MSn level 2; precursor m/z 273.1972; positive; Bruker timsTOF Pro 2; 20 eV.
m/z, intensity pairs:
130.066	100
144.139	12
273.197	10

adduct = [M+H]+
neutral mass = 272.1889
formula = C17H24N2O
rdbe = 7
smiles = CCC1(CO)CCN(Cc2ccc3cc[nH]c3c2)CC1
